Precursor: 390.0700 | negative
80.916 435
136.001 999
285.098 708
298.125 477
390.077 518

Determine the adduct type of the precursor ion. [M-H]-. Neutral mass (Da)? 391.0773. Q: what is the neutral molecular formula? C16H17N5O3S2. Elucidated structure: COc1ccccc1-c1noc(CCCC(=O)Nc2nnc(SC)s2)n1. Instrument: Orbitrap ID-X. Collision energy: stepped or merged NCE 20/30/60.
